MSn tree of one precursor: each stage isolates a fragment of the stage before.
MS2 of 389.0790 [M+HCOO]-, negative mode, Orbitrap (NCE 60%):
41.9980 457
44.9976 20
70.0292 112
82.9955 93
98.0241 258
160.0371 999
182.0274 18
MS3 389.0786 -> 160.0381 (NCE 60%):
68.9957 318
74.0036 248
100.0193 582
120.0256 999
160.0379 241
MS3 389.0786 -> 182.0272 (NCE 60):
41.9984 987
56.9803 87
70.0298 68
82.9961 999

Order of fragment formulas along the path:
C16H16F3N2O4S- -(C9H11NO4S)-> C7H5F3N-
{"formula": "C15H15F3N2O2S", "smiles": "CC(O)(CNC(=O)Nc1cccc(C(F)(F)F)c1)c1cccs1"}
